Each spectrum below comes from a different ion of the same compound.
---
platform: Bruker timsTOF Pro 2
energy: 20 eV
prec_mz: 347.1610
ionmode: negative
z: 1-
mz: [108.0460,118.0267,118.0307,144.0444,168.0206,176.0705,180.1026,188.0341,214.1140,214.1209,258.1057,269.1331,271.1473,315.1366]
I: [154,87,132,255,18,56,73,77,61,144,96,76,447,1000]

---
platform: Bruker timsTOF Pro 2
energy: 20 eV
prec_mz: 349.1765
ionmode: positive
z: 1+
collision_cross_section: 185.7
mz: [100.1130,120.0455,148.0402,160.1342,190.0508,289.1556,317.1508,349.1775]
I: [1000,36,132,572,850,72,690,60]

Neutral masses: 348.1683 from 347.1610 as [M-H]-, 348.1692 from 349.1765 as [M+H]+.
MolecularFormula: C18H24N2O5
Propose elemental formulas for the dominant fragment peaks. from the [M-H]- precursor, 315.1366 C17H19N2O4-; 271.1473 C16H19N2O2-; 214.1209 C11H18O4-; 118.0307 C7H4NO-; 108.0460 C6H6NO-
What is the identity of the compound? methyl (2S)-4-methyl-2-[N-methyl-2-(3-oxo-3,4-dihydro-2H-1,4-benzoxazin-2-yl)acetamido]pentanoate
Q: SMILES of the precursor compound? COC(=O)C(CC(C)C)N(C)C(=O)CC1Oc2ccccc2NC1=O
